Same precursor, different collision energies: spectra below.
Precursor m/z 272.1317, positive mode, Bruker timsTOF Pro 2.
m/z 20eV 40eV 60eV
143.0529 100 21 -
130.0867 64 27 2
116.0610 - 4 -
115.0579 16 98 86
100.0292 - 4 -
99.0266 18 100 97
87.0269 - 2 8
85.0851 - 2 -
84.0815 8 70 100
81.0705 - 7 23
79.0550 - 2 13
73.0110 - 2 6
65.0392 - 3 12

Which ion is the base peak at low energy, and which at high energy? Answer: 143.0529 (C7H11OS+) and 84.0815 (C5H10N+), respectively.
1. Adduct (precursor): [M+H]+
2. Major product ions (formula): 143.0529 C7H11OS+, 130.0867 C6H12NO2+, 115.0579 C6H11S+, 99.0266 C5H7S+, 84.0815 C5H10N+, 81.0705 C6H9+, 79.0550 C6H7+, 65.0392 C5H5+
3. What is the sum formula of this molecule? C13H21NO3S
4. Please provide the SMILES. C(=O)(O)C1CCCCN1C(=O)CC1CCSCC1
